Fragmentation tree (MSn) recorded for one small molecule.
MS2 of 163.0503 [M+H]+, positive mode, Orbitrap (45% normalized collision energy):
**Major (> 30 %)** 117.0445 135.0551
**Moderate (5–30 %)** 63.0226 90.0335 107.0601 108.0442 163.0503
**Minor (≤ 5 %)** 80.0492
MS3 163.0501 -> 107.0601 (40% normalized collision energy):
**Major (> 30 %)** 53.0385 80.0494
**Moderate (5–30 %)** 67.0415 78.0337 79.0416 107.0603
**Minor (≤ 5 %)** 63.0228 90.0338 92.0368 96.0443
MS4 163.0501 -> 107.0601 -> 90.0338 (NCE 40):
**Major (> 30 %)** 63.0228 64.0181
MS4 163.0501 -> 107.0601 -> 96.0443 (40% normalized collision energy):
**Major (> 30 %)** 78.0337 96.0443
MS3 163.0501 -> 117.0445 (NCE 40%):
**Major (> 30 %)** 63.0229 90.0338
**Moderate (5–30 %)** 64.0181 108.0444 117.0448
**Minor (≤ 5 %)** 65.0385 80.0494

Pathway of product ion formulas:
C8H7N2O2+ -(C2O2)-> C6H7N2+ -(H3N)-> C6H4N+
C8H7N2O2+ -(CH2O2)-> C7H5N2+
FORMULA: C8H6N2O2
SMILES: O=C(O)c1cc2cccn2cn1
